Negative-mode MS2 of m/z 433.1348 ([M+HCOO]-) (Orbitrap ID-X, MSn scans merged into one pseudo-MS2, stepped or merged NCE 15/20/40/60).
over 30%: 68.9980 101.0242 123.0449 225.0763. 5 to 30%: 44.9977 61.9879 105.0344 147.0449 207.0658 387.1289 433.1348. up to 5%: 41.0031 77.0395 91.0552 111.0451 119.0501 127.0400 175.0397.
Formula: C17H24O10
Fragments: 225.0763 C11H13O5-; 123.0449 C7H7O2-; 101.0242 C4H5O3-; 68.9980 C3HO2-; 44.9977 CHO2-
Rdbe: 6
Class: Terpene glycosides
Np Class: Terpenoids; Monoterpenoids; Iridoids monoterpenoids
Name: Geniposide
Smiles: COC(=O)C1=COC(OC2OC(CO)C(O)C(O)C2O)C2C(CO)=CCC12
Main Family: Rubiaceae
